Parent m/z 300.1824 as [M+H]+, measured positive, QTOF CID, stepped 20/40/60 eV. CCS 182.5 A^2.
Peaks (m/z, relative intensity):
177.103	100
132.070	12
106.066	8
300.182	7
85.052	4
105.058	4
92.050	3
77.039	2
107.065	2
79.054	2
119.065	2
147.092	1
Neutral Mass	299.1746
Formula	C16H21N5O
Groups	aniline nitrogen; pyridine; morpholine; pyrimidine
Smiles	Cc1cc(NCc2ccc(N3CCOCC3)nc2)nc(C)n1
Name	2,6-dimethyl-N-{[6-(morpholin-4-yl)pyridin-3-yl]methyl}pyrimidin-4-amine
